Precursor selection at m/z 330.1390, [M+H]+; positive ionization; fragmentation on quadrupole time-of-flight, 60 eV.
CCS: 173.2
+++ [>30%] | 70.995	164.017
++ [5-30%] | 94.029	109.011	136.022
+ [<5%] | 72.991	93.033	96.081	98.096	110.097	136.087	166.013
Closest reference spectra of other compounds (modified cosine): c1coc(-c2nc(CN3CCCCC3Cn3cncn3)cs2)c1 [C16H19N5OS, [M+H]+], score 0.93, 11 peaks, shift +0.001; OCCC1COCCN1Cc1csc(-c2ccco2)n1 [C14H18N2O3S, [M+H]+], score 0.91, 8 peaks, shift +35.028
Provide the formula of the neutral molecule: C16H19N5OS
Assign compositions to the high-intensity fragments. 164.017 C8H6NOS+, 136.022 C7H6NS+
Identify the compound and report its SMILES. c1ccoc1-c1nc(CN2CCCC(Cn3cncn3)C2)cs1
State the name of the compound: 1-{[2-(furan-2-yl)-1,3-thiazol-4-yl]methyl}-3-[(1H-1,2,4-triazol-1-yl)methyl]piperidine
